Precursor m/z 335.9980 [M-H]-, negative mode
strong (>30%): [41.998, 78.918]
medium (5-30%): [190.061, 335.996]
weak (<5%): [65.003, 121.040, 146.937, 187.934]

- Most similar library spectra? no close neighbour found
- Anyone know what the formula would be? C13H12BrN3O3
- Inferred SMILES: O=C(NCCNC(=O)c1ccc(Br)o1)c1cccnc1
- Name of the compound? N-(2-{[(5-bromofuran-2-yl)carbonyl]amino}ethyl)pyridine-3-carboxamide
- Instrument: Orbitrap ID-X
- Which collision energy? NCE 20/30/60 merged
